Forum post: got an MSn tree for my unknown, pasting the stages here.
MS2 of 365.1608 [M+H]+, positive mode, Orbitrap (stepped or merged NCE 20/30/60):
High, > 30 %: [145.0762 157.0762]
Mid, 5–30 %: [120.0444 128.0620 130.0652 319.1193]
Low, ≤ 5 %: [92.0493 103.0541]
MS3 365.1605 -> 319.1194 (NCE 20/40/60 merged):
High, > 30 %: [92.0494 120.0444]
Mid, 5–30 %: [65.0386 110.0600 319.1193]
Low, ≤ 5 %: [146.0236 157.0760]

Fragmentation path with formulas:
C20H21N4O3+ -(C2H6O)-> C18H15N4O2+
Q: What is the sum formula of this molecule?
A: C20H20N4O3
Q: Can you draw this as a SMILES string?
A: CCOC(=O)c1ccc(NC(=O)NCc2ccc(-n3cccn3)cc2)cc1
